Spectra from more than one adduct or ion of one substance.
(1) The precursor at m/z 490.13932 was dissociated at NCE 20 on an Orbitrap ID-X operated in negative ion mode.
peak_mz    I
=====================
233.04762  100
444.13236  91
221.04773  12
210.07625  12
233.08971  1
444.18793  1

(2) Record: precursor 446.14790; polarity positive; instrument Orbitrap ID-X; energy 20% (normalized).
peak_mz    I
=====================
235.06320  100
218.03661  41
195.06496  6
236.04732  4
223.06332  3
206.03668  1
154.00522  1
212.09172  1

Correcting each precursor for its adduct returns 445.1411 from 490.13932 as [M+HCOO]-, 445.1406 from 446.14790 as [M+H]+.
- Assigned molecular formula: C22H24ClN3O5
- Label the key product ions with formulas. from the [M+H]+ precursor, 235.06320 C12H12ClN2O+; 223.06332 C11H12ClN2O+; 218.03661 C12H9ClNO+; 195.06496 C10H11O4+
- Classification: Organoheterocyclic compounds > Piperidines
- Structure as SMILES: COc1cc(C(=O)N2CCC3(CC2)NC(=O)c2ccc(Cl)cc2N3)cc(OC)c1OC
- Name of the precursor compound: 7'-CHLORO-1-(3,4,5-TRIMETHOXYBENZOYL)-3',4'-DIHYDRO-1'H-SPIRO[PIPERIDINE-4,2'-QUINAZOLIN]-4'-ONE
